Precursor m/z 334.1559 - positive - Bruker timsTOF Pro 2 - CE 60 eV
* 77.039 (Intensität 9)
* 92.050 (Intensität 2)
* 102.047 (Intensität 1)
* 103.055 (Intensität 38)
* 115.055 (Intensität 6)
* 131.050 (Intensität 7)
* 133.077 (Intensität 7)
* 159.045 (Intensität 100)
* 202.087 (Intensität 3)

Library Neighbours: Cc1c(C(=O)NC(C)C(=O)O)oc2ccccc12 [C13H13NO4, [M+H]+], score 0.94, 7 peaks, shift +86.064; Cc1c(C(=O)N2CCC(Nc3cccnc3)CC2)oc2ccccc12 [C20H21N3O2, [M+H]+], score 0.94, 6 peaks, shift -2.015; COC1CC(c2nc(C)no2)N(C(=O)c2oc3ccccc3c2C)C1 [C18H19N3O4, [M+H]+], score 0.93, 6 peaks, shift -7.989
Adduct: [M+H]+
Candidate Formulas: C13H24F4NO2P (+1.6 ppm), C20H19N3O2 (+2.7 ppm), C12H23F4N3OS (-3.5 ppm); 48 CHNOPSFCl formulas within 10 ppm
Formula: C20H19N3O2
Diagnostic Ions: 77.039 = phenyl
Smiles: Cc1c(C(=O)NCCn2c(C)nc3ccccc32)oc2ccccc12
